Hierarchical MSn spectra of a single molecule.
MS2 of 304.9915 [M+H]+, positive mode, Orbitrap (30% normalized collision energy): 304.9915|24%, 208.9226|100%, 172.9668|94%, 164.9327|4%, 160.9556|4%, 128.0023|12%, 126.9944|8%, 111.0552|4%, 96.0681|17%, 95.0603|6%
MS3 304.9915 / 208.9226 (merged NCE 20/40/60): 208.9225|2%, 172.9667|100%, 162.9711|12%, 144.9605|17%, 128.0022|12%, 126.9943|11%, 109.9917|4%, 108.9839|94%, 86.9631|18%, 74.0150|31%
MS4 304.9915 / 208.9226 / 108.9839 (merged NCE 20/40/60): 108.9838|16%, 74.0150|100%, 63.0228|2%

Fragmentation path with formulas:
C11H11Cl2N2O2S+, minus C5H8N2 gives C6H3Cl2O2S+, minus ClHO2S gives C6H2Cl+
{"formula": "C11H10Cl2N2O2S", "smiles": "Cc1cc(C)n(S(=O)(=O)c2cc(Cl)ccc2Cl)n1"}
